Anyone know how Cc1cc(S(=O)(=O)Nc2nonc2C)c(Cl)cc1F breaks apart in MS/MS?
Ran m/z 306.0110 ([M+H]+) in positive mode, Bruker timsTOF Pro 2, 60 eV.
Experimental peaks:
107.0296 / 100
143.0059 / 93
108.0369 / 75
116.9910 / 34
83.0296 / 26
95.0296 / 23
96.0371 / 8
122.9998 / 8
81.0135 / 6
131.0049 / 6
158.9996 / 2
